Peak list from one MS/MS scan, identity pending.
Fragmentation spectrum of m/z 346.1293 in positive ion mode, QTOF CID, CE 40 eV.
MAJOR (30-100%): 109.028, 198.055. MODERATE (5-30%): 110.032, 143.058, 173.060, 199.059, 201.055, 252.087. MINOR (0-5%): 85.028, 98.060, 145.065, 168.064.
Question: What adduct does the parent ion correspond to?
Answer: [M+H]+
Question: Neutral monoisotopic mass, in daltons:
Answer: 345.1212
Question: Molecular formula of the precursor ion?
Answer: C18H20NO6+
Question: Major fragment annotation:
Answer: 198.055 C12H8NO2+; 173.060 C11H9O2+; 109.028 C6H5O2+
Question: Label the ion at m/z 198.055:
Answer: C12H8NO2+
Question: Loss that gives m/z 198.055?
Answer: C6H12O4
Question: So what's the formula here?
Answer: C18H19NO6
Question: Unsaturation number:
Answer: 10
Question: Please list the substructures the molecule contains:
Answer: carboxylic acid, amide, benzene ring, morpholine, furan
Question: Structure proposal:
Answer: O=C(O)CC1CN(C(=O)c2occc2COc2ccccc2)CCO1
